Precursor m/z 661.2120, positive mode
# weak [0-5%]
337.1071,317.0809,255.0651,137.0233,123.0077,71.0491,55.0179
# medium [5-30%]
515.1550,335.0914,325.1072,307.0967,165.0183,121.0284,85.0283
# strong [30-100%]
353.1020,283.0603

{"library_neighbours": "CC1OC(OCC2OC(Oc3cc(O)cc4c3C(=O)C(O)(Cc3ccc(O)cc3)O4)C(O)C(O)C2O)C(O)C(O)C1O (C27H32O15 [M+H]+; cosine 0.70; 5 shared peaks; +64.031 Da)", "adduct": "[M+H]+", "formula": "C32H36O15", "smiles": "CC1OC(OCC2OC(OCC3(C)C=Cc4c(cc5occ(-c6ccc(O)cc6)c(=O)c5c4O)O3)C(O)C(O)C2O)C(O)C(O)C1O", "instrument": "Orbitrap ID-X, MSn scans merged into one pseudo-MS2", "collision_energy": "stepped or merged NCE 15/20/40/60"}
